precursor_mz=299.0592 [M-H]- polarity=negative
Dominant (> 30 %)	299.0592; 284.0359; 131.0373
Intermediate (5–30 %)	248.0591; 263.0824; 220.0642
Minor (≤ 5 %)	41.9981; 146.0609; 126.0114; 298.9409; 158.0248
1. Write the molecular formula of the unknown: C16H13ClN2O2
2. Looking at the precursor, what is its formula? C16H12ClN2O2-
3. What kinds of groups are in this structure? amide, methoxy, benzene ring, indole, aryl chloride
4. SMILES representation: c12cc(OC)ccc1[nH]c(C(=O)Nc1ccccc1Cl)c2
5. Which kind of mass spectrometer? Orbitrap ID-X
6. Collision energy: NCE 20/30/60 merged
